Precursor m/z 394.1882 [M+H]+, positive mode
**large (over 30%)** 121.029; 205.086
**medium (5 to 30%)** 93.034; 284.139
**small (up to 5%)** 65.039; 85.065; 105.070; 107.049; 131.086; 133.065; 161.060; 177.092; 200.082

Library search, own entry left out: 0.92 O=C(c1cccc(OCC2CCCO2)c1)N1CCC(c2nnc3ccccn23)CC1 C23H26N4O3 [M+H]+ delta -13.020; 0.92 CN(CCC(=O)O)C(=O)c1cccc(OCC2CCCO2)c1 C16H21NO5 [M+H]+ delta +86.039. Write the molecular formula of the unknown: C21H23N5O3. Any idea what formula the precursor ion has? C21H24N5O3+. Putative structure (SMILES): Cc1ccc(-n2nc(C)cc2NC(=O)c2cccc(OCC3CCCO3)c2)nn1. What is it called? N-[3-methyl-1-(6-methylpyridazin-3-yl)-1H-pyrazol-5-yl]-3-[(oxolan-2-yl)methoxy]benzamide. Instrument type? Bruker timsTOF Pro 2. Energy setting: 40 eV. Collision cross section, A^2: 192.8.
